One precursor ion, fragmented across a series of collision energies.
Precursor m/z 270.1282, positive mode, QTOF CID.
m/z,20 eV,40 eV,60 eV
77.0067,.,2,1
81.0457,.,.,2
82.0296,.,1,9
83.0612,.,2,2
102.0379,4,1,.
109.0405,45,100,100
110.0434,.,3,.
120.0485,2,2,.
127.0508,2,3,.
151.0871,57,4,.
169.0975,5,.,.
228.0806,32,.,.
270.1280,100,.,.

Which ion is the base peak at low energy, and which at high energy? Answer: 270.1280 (C12H20N3O2S+) and 109.0405 (C5H5N2O+), respectively.
{"adduct": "[M+H]+", "fragments": "228.0806 C9H14N3O2S+; 151.0871 C8H11N2O+; 109.0405 C5H5N2O+", "formula": "C12H19N3O2S", "smiles": "Cc1c(C(=O)N2CCS(=O)CC2)cnn1C(C)C"}
